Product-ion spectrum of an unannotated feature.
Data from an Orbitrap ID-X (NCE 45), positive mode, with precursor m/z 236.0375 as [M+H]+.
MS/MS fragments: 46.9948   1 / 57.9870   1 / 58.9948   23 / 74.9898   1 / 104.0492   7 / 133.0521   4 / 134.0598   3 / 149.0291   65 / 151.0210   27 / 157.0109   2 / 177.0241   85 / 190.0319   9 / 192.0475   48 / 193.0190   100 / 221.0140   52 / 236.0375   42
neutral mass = 235.0303
precursor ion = C11H10NO3S+
fragments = 193.0190 C9H7NO2S+; 177.0241 C9H7NOS+; 149.0291 C8H7NS+
formula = C11H9NO3S
rdbe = 8
smiles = c1(OC)ccc(-c2ncc(C(=O)O)s2)cc1
